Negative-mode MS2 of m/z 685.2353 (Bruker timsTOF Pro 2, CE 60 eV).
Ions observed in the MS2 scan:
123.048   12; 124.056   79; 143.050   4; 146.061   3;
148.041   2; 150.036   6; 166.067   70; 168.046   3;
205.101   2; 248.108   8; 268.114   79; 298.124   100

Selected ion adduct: [2M-H]-. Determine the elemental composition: C19H18FNO4. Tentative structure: c1c(NC(=O)CC2OCCc3ccccc32)ccc(CC(=O)O)c1F. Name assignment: 2-{4-[2-(3,4-dihydro-1H-2-benzopyran-1-yl)acetamido]-2-fluorophenyl}acetic acid.
